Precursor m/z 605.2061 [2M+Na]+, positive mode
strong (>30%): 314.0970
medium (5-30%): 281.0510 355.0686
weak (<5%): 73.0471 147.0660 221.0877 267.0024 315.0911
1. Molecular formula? C13H16F3NO3
2. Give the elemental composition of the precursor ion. C26H32F6N2NaO6+
3. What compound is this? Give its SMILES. O=C(NCC1CCCCC1O)c1ccoc1C(F)(F)F
4. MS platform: Bruker timsTOF Pro 2
5. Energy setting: 40 eV
6. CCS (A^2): 231.9
